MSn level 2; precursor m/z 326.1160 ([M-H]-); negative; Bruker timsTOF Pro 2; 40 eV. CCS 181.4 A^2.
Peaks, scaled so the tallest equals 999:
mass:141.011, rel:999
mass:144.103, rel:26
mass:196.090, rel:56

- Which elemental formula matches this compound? C16H22ClNO4
- Key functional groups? carboxylic acid; amide; benzene ring; aryl chloride
- Identify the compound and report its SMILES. C(=O)(O)CCN(CC(C)C)C(=O)COc1cccc(Cl)c1C
